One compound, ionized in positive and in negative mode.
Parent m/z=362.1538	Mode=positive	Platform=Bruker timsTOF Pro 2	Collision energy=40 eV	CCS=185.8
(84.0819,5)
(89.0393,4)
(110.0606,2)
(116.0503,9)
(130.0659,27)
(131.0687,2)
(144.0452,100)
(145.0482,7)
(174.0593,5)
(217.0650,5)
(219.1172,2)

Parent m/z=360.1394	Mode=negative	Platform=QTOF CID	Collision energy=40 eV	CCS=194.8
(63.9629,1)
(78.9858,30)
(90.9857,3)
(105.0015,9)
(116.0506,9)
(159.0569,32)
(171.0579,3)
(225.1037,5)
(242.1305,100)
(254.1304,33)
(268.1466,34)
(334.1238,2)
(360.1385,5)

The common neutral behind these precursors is 361.1465 from 362.1538 as [M+H]+, 361.1467 from 360.1394 as [M-H]-.
Formula	C18H23N3O3S
Fragments	from the [M+H]+ precursor, 174.0593 C7H12NO2S+; 144.0452 C9H6NO+; 116.0503 C8H6N+; 84.0819 C5H10N+
Smiles	C1(N2CCS(=O)(=O)CC2)CCN(C(=O)c2cc3ccccc3[nH]2)CC1
